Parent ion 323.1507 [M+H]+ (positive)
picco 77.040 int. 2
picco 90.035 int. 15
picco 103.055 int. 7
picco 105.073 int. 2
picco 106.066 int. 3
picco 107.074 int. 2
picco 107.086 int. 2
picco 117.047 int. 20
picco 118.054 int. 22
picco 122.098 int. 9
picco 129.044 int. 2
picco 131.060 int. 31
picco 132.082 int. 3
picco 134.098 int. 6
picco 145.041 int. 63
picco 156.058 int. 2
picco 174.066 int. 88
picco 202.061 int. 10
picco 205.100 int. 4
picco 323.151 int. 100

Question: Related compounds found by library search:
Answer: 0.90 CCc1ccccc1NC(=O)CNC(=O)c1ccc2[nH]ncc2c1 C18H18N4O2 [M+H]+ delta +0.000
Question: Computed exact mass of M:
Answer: 322.1430
Question: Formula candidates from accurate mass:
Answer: C11H18N10S (-0.7 ppm), C18H18N4O2 (+1.4 ppm), C13H19ClN8 (+4.0 ppm), C13H18F4N4O (+5.4 ppm), C10H23ClN8S (-6.4 ppm); 41 CHNOPSFCl formulas within 10 ppm
Question: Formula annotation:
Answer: C18H18N4O2
Question: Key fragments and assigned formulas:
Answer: 174.066 C9H8N3O+, 145.041 C8H5N2O+, 131.060 C8H7N2+
Question: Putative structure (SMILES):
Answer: Cc1cccc(C)c1NC(=O)CNC(=O)c1ccc2[nH]ncc2c1
Question: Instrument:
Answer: Bruker timsTOF Pro 2
Question: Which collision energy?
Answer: 20/40/60 eV combined
Question: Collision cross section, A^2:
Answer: 196.3
